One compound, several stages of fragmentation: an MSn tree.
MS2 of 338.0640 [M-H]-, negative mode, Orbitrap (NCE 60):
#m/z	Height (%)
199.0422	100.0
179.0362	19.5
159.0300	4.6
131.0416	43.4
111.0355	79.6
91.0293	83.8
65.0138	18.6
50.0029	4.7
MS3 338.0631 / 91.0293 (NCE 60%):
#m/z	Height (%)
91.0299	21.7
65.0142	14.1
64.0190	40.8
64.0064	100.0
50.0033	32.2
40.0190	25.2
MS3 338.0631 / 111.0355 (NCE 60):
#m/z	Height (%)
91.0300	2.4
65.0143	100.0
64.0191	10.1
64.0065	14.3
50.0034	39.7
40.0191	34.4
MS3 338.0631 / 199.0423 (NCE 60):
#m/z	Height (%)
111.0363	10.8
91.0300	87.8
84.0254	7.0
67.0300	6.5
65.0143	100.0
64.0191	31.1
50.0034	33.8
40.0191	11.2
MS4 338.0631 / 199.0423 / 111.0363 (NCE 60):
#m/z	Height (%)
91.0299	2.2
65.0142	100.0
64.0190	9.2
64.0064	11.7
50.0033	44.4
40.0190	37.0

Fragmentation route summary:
C12H10F2N7OS-, minus C7H7F2N5OS gives C5H3N2-
C12H10F2N7OS-, minus C7H6FN5OS gives C5H4FN2-
formula	C12H11F2N7OS
smiles	Cn1cc(-c2nsc(NC(=O)c3ccn(CC(F)F)n3)n2)cn1
